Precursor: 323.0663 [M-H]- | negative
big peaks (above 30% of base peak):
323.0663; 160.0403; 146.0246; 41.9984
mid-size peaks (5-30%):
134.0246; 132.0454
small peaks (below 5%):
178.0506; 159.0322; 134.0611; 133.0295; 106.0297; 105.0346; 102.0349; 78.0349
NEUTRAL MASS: 324.0746
FORMULA: C17H12N2O5
FRAGMENTS: 160.0403 C9H6NO2-; 146.0246 C8H4NO2-; 134.0246 C7H4NO2-; 132.0454 C8H6NO-; 41.9984 CNO-
RDBE: 13
GROUPS: amide, imide, benzene ring
SMILES: O=C(CN1C(=O)c2ccccc2C1=O)Nc1ccc2c(c1)OCO2
INSTRUMENT: Orbitrap ID-X, MSn scans merged into one pseudo-MS2
COLLISION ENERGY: NCE 20/30/40/60 merged
